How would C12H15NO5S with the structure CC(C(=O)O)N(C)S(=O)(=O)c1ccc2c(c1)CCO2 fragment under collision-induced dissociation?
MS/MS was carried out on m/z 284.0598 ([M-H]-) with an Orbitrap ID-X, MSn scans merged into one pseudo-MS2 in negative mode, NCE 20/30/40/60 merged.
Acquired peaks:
<mz>63.9623 64.9702 93.9968 117.0347 119.0503 183.0120 212.0387 284.0591</mz>
<rel>82 33 20 4 61 95 100 11</rel>
<assignment>"O2S-" "HO2S-" "CH4NO2S-" "C8H5O-" "C8H7O-" "C8H7O3S-" "C9H10NO3S-" "C12H14NO5S-"</assignment>
